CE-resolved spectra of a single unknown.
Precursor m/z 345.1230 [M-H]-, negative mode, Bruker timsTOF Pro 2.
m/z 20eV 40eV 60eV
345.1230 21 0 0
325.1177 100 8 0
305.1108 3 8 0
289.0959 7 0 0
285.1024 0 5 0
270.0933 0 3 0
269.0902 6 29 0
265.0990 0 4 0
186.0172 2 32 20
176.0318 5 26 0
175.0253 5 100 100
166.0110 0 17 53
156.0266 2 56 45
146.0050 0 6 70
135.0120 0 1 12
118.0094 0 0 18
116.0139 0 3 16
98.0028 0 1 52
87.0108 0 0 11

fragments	325.1177 C16H16F3N2O2-; 269.0902 C13H12F3N2O-; 186.0172 C8H3F3NO-; 166.0110 C8H2F2NO-; 118.0094 C7HFN-; 116.0139 C7H2NO-; 87.0108 C6HN-
formula	C16H18F4N2O2
smiles	CCC(=O)N1CCCCC1C(=O)Nc1cc(C(F)(F)F)ccc1F
